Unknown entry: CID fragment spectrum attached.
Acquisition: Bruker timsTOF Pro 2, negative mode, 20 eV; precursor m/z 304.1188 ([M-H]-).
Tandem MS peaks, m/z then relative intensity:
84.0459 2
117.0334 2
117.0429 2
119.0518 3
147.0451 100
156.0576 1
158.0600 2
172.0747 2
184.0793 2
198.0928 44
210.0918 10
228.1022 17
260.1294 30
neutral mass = 305.1263
neutral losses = CO2 (carbon dioxide) to 260.1294
formula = C16H19NO5
smiles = COCC1COCCN1Cc1c(C(=O)O)oc2ccccc12
